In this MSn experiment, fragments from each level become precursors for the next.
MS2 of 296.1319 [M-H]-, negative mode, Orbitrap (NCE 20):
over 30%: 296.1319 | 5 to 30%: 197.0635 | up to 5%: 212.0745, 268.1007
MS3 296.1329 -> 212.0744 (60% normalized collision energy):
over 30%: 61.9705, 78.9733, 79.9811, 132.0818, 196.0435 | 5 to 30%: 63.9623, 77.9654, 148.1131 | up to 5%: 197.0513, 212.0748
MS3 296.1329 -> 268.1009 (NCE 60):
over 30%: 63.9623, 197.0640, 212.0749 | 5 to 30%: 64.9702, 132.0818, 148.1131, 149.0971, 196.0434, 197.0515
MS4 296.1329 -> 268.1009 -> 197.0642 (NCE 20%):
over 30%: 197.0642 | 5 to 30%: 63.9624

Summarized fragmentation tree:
C15H22NO3S- -(C5H8O)-> C10H14NO2S-
C15H22NO3S- -(C2H4)-> C13H18NO3S- -(C3H5NO)-> C10H13O2S-
1. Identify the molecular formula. C15H23NO3S
2. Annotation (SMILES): CC(C)(C)c1ccc(S(=O)(=O)NCC2(O)CCC2)cc1
